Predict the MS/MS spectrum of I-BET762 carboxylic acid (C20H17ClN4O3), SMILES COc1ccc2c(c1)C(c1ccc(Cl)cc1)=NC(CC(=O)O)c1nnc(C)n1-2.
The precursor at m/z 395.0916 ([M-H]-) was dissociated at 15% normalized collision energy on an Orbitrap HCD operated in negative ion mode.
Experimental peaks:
**dominant** 351.1002
**intermediate** 383.0894
**minor** 107.0354	365.0791
